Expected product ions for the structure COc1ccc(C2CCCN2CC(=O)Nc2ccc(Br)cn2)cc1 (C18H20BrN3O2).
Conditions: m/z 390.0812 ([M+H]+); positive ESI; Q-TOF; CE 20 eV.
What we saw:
strong (>30%): 212.9663 390.0817
medium (5-30%): 161.0968 172.9717 190.1234 282.0240 333.0603
weak (<5%): 178.1231
CCS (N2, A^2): 185.9
